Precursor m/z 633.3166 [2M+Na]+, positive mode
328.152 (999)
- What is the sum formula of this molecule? C17H23NO4
- Instrument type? Bruker timsTOF Pro 2
- Energy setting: 20 eV
- Collision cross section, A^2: 243.5
